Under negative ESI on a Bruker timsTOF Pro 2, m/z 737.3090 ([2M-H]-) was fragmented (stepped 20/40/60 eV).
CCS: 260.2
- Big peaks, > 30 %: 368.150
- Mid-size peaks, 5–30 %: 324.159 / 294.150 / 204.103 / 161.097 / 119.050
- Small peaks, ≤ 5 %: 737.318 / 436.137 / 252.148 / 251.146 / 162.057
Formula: C21H23NO5
Fragments: 368.150 C21H22NO5-, 294.150 C19H20NO2-, 204.103 C12H14NO2-, 161.097 C11H13O-, 119.050 C8H7O-
Smiles: COc1ccc(CNC(=O)C2(c3ccccc3)CCOCC2)cc1C(=O)O
